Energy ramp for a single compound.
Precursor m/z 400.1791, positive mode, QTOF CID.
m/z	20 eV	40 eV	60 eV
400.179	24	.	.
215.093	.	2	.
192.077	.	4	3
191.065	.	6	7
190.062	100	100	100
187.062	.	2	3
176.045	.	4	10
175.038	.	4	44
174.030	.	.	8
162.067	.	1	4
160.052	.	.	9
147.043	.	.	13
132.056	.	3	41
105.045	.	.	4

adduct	[M+H]+
fragments	132.056 C7H6N3+
formula	C20H22FN5O3
smiles	COc1cc(N2CCN(C(=O)c3cnc4c(cnn4C)c3OC)CC2)ccc1F
